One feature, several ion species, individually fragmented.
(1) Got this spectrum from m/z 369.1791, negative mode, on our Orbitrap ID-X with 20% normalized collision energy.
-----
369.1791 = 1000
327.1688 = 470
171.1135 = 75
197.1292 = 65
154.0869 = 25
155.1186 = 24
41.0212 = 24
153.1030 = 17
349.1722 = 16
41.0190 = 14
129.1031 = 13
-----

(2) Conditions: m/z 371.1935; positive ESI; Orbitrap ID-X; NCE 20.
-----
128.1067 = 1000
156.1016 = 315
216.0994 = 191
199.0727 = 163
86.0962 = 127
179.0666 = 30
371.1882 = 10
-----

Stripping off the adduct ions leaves 370.1864 from 369.1791 as [M-H]-; 370.1862 from 371.1935 as [M+H]+.
MolecularFormula: C19H25F3N2O2
Which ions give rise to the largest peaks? from the [M+H]+ precursor, 216.0994 C11H13F3N+; 199.0727 C11H10F3+; 156.1016 C8H14NO2+; 128.1067 C7H14NO+; 86.0962 C5H12N+
Identify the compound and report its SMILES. c1(C2CC(NC(=O)C(NC(C)=O)C(C)CC)C2)ccc(C(F)(F)F)cc1
